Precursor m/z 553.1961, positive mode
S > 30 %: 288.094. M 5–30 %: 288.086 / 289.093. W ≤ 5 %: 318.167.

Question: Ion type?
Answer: [2M+Na]+
Question: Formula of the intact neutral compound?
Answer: C13H13F2N3O
Question: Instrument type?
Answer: Bruker timsTOF Pro 2
Question: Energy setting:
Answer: 40 eV
Question: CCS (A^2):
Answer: 230.5
